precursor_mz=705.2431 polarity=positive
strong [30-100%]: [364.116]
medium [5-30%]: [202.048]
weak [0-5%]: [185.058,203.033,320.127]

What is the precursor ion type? [2M+Na]+
Provide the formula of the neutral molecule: C19H19NO5
Connectivity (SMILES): Cc1cc(C)cc(C(NC(=O)c2cccc3c2OCCO3)C(=O)O)c1
Instrument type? Bruker timsTOF Pro 2
CE: 20/40/60 eV combined
Collision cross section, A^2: 265.7
